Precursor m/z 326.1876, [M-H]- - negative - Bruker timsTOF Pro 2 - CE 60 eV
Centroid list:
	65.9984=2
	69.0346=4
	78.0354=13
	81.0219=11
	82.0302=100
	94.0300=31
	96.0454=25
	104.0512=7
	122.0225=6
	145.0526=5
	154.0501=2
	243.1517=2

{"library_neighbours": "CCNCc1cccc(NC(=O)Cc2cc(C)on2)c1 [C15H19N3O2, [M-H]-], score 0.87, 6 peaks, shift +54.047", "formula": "C19H25N3O2", "rdbe": "9", "smiles": "Cc1cc(CC(=O)Nc2ccc(CN3CCCC(C)C3)cc2)no1"}
